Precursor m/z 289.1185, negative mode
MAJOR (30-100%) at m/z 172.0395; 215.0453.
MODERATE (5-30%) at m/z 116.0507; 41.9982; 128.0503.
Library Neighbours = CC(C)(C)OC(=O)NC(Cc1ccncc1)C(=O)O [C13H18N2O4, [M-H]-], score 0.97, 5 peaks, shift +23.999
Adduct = [M-H]-
Neutral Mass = 290.1267
Formula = C15H18N2O4
Rdbe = 8
Groups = carboxylic acid; nitrile; carbamate; benzene ring
Smiles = OC(=O)C(Cc1ccccc1C#N)NC(=O)OC(C)(C)C
Instrument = Orbitrap ID-X
Collision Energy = merged NCE 15/20/60
